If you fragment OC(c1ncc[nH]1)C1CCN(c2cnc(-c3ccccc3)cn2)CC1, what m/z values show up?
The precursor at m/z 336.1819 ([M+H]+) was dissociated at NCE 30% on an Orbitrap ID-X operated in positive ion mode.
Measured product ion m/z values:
abundant (>30%): 69.045 [C3H5N2+] 147.092 [C9H11N2+] 268.144 [C16H18N3O+]
less abundant (5-30%): 135.092 [C8H11N2+] 236.118 [C15H14N3+] 250.134 [C16H16N3+] 318.171 [C19H20N5+] 336.182 [C19H22N5O+]
low abundance (<5%): 184.087 [C11H10N3+]
